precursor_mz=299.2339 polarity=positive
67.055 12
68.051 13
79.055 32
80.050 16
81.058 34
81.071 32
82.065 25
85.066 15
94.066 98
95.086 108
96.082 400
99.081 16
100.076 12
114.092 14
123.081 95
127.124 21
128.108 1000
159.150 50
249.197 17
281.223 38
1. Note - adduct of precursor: [M+H]+
2. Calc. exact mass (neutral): 298.2256
3. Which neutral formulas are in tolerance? C16H30N2O3 (+3.3 ppm), C14H27FN6 (-5.0 ppm), C16H30F4 (-5.8 ppm), C9H27FN8O2 (+8.5 ppm); 5 CHNOPSFCl formulas within 10 ppm
4. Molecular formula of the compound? C16H30N2O3
5. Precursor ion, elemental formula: C16H31N2O3+
6. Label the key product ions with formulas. 128.108 C7H14NO+; 96.082 C6H10N+; 95.086 C7H11+
7. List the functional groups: amide; alcohol; methoxy; tertiary amine; pyrrolidine
8. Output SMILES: COC1CC(CN(C)C(=O)CC2(O)CCCCC2)N(C)C1
9. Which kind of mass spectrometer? Bruker timsTOF Pro 2
10. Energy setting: 40 eV
11. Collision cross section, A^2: 171.6
